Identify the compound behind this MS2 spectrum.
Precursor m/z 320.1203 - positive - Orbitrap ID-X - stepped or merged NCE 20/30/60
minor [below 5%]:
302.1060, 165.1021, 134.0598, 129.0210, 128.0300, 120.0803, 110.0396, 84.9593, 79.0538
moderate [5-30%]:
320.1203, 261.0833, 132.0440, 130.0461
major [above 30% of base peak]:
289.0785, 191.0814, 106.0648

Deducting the [M+H]+ adduct from the precursor gives 320.1203 - 1.0073 = 319.1130 Da.
Of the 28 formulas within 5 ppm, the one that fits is C16H15F2N3O2 (-0.7 ppm, RDBE 10).
Assign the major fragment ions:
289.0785 C15H11F2N2O2+, loss of methylamine (CH5N)
261.0833 C14H11F2N2O+, loss of C2H5NO
191.0814 C10H11N2O2+, loss of C6H5F2N
134.0598 C8H8NO+, loss of C8H8F2N2O
132.0440 C8H6NO+, loss of C8H10F2N2O
130.0461 C6H6F2N+, loss of C10H10N2O2
110.0396 C6H5FN+, loss of C10H11FN2O2
106.0648 C7H8N+, loss of C9H8F2N2O2
79.0538 C6H7+, loss of C10H9F2N3O2
Annotation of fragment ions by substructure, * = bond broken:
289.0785 *C(=O)Cc1ccc(NC(=O)Nc2c(F)cccc2F)cc1
261.0833 *Cc1ccc(NC(=O)Nc2c(F)cccc2F)cc1
191.0814 *C(=O)Nc1ccc(CC(=O)NC)cc1
130.0461 *Nc1c(F)cccc1F
Confirmed: CNC(=O)Cc1ccc(NC(=O)Nc2c(F)cccc2F)cc1 (C16H15F2N3O2).
